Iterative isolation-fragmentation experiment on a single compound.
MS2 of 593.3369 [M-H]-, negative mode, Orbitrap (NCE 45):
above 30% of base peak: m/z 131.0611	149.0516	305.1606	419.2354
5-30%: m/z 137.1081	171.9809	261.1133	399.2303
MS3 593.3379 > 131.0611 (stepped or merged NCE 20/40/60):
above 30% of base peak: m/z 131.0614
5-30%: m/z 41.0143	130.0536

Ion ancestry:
C31H42FN8O3- -(C23H35FN6O3)-> C8H7N2-
1. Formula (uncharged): C31H43FN8O3
2. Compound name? AP-III-a4
3. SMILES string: NCCOCCOCCNC(=O)Cc1ccc(Nc2nc(NCc3ccc(F)cc3)nc(NCC3CCCCC3)n2)cc1
